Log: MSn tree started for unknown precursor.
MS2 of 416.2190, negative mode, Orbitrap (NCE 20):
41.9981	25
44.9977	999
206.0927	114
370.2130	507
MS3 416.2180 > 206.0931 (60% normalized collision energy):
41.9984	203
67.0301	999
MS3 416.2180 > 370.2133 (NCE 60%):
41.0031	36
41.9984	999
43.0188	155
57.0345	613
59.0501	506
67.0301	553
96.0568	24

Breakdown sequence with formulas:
C22H30N3O5- -(C12H18O3)-> C10H12N3O2-
C22H30N3O5- -(CH2O2)-> C21H28N3O3-
adduct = [M+HCOO]-
formula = C21H29N3O3
smiles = CC(C)OCc1ccccc1CC(=O)NC1CC(Cn2cccn2)CC1O
